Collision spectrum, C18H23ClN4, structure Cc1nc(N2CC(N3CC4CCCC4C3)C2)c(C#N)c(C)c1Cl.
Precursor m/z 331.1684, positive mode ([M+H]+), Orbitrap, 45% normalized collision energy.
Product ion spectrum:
| m/z | rel. int. | ion |
|---|---|---|
| 81.0695 | 5 | C6H9+ |
| 98.0961 | 6 | C6H12N+ |
| 112.1118 | 7 | C7H14N+ |
| 124.1117 | 100 | C8H14N+ |
| 136.1118 | 7 | C9H14N+ |
| 138.1274 | 7 | C9H16N+ |
| 150.1274 | 51 | C10H16N+ |
| 194.0477 | 6 | C9H9ClN3+ |
| 220.0633 | 39 | C11H11ClN3+ |
| 222.0791 | 25 | C11H13ClN3+ |
